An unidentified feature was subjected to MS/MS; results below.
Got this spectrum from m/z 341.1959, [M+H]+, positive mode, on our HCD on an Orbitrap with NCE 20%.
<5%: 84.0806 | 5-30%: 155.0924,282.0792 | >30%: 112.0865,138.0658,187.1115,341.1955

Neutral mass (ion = [M+H]+): 341.1959 - 1.0073 = 340.1886 Da.
Against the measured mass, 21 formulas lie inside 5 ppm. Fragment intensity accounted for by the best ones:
C12H21FN10O +0.7 ppm, 97%
C9H22F2N10O2 -2.7 ppm, 65%
C19H24N4O2 -3.8 ppm, 97%
C10H26FN8O2P -4.2 ppm, 65%
Result: C19H24N4O2 (-3.8 ppm, RDBE 10). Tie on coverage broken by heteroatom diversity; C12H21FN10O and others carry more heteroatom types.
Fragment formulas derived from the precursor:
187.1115 C13H15O+, loss of C6H10N4O
155.0924 C6H11N4O+, loss of C13H14O
138.0658 C6H8N3O+, loss of C13H17NO
112.0865 C5H10N3+, loss of C14H15NO2
For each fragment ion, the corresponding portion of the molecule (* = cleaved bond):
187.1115 *C1CC2(CCCC2)Oc2ccccc21
155.0924 *NC(=O)Nc1cc(C)nn1C
138.0658 *C(=O)Nc1cc(C)nn1C
112.0865 *Nc1cc(C)nn1C
In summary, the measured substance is n1(C)nc(C)cc1NC(=O)NC1CC2(CCCC2)Oc2ccccc21, of composition C19H24N4O2.
